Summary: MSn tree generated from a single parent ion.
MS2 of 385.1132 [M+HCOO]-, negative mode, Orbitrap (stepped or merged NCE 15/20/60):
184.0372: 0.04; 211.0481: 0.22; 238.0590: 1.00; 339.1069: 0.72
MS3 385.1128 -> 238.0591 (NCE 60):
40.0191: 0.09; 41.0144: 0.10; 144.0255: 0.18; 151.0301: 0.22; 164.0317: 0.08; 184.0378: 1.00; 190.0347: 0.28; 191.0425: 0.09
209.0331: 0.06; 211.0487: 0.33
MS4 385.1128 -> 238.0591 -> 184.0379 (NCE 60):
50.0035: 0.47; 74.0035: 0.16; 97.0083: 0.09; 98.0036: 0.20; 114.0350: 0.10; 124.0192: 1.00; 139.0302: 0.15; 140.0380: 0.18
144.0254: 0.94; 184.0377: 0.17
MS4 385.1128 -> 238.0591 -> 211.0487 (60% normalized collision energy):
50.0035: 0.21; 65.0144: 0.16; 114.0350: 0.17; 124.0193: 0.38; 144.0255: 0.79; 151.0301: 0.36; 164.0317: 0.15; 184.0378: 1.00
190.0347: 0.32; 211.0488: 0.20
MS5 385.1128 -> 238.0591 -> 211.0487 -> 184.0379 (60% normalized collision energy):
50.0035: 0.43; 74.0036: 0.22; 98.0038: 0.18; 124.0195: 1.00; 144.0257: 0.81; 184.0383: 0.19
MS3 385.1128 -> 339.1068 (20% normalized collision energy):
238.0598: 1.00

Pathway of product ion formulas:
C16H16F3N4O4- -(C5H9NO4)-> C11H7F3N3- -(C2H2N2)-> C9H5F3N-
C16H16F3N4O4- -(C5H9NO4)-> C11H7F3N3- -(CHN)-> C10H6F3N2- -(CHN)-> C9H5F3N-
C16H16F3N4O4- -(CH2O2)-> C15H14F3N4O2-
Q: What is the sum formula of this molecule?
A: C15H15F3N4O2
Q: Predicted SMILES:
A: c1cc(-c2cnc(NC(=O)NC(C)CO)cn2)cc(C(F)(F)F)c1
